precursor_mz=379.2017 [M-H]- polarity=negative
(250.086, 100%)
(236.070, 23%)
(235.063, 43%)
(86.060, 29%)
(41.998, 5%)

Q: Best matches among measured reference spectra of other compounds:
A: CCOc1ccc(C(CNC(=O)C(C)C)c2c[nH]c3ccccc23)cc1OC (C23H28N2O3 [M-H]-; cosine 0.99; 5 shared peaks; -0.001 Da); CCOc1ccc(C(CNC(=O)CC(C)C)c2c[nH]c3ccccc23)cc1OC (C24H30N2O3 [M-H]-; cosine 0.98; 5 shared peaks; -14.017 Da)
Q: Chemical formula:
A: C23H28N2O3
Q: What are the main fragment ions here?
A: 250.086 C16H12NO2-; 86.060 C4H8NO-; 41.998 CNO-
Q: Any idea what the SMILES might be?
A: c12ccccc1[nH]cc2C(CNC(=O)CCC)c1ccc(OCC)c(OC)c1
Q: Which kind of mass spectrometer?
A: Orbitrap ID-X
Q: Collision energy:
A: NCE 45%
